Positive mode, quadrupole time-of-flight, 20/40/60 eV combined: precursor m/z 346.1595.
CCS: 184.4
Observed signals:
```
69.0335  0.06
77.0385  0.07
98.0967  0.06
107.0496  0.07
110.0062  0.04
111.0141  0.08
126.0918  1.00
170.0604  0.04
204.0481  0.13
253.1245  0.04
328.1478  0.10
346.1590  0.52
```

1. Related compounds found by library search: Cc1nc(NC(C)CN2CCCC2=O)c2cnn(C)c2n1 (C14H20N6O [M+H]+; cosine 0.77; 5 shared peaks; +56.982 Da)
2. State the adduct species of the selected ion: [M+H]+
3. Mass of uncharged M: 345.1511
4. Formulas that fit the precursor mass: C11H23N9S2 (+1.3 ppm), C10H25ClFN7OS (+2.4 ppm), C12H22F3N3O5 (+3.1 ppm), C18H23N3O2S (+3.3 ppm), C13H29FNO4PS (-4.8 ppm); 57 CHNOPSFCl formulas within 10 ppm
5. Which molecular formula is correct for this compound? C18H23N3O2S
6. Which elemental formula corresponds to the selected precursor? C18H24N3O2S+
7. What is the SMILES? CC(CN1CCCC1=O)NCc1csc(COc2ccccc2)n1
